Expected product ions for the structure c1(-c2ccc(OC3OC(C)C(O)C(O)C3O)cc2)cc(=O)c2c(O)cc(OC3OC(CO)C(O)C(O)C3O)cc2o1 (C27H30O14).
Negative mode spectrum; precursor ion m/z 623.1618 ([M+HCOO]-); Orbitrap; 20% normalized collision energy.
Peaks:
265.145[5.2],269.044[9.6] = C15H9O5-,577.155[100.0] = C27H29O14-
